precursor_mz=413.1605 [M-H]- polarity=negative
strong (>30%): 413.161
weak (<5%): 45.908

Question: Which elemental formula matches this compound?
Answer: C23H26O7
Question: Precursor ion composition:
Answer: C23H25O7-
Question: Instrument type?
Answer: Orbitrap ID-X
Question: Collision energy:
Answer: NCE 20
